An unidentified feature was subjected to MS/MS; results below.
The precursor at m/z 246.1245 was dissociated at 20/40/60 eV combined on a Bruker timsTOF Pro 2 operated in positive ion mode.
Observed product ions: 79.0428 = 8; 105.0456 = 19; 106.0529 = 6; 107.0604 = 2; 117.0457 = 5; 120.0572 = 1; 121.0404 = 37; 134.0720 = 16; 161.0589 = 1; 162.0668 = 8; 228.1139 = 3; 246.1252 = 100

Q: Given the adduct [M+H]+, what is the neutral mass? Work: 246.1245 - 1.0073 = 245.1172 Da.
10 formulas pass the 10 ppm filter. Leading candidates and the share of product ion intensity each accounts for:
C10H16FN3O3 -1.4 ppm, 19%
C13H15N3O2 +3.3 ppm, 100%
C11H20NO3P -3.5 ppm, 27%
C8H16ClN7 +6.7 ppm, 58%
Unlike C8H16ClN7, C13H15N3O2 can explain m/z 228.1139, namely as C13H14N3O+.
Top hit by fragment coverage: C13H15N3O2 [+3.3 ppm, RDBE 8]
Reading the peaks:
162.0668 C8H8N3O+, loss of C5H8O
134.0720 C7H8N3+, loss of C6H8O2
121.0404 C6H5N2O+, loss of C7H11NO
106.0529 C6H6N2+, loss of C7H10NO2
105.0456 C6H5N2+, loss of C7H11NO2
79.0428 C5H5N+, loss of C8H11N2O2
Parts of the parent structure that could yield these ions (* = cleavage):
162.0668 *Cc1nc(-c2ccncc2)no1
79.0428 *c1ccncc1
Compound: OC1(Cc2nc(-c3ccncc3)no2)CCCC1; Formula: C13H15N3O2
